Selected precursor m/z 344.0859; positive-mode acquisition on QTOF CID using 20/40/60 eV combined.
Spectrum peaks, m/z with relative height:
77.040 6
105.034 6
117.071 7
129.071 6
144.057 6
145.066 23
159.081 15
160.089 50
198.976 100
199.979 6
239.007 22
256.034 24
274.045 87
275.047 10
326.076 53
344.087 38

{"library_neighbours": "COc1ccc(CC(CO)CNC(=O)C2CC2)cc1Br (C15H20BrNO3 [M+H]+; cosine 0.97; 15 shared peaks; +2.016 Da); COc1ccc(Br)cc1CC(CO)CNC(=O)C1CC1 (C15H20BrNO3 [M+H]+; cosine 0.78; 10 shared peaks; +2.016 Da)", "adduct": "[M+H]+", "neutral_mass": "343.0783", "formula": "C15H22BrNO3", "precursor_ion": "C15H23BrNO3+", "fragments": "326.076 C15H21BrNO2+, 274.045 C11H17BrNO2+, 256.034 C11H15BrNO+, 198.976 C8H8BrO+, 160.089 C11H12O+", "neutral_losses": "H2O (water) to 326.076", "groups": "amide; alcohol; methoxy; benzene ring; aryl bromide", "smiles": "CCCC(=O)NCC(CO)Cc1ccc(OC)c(Br)c1", "name": "N-{2-[(3-bromo-4-methoxyphenyl)methyl]-3-hydroxypropyl}butanamide"}
